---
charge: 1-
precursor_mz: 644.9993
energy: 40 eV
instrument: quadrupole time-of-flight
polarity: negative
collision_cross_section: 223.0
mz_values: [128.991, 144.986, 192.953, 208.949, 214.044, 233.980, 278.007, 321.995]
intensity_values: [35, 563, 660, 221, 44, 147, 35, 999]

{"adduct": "[2M-H]-", "formula": "C11H11ClFNO5S", "precursor_ion": "C22H21Cl2F2N2O10S2-", "smiles": "C(=O)(O)C1COCCN1S(=O)(=O)c1ccc(F)c(Cl)c1"}
